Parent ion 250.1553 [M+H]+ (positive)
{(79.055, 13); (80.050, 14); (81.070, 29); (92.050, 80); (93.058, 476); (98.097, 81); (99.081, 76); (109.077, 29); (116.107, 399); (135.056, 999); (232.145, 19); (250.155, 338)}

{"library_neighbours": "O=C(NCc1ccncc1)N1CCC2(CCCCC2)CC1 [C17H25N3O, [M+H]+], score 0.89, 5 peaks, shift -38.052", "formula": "C13H19N3O2", "fragments": "135.056 C7H7N2O+; 116.107 C6H14NO+; 99.081 C6H11O+; 98.097 C6H12N+; 93.058 C6H7N+; 92.050 C6H6N+", "smiles": "CC1(CO)CCCN1C(=O)NCc1cccnc1", "instrument": "Bruker timsTOF Pro 2", "collision_energy": "stepped 20/40/60 eV", "ccs": "161.4"}
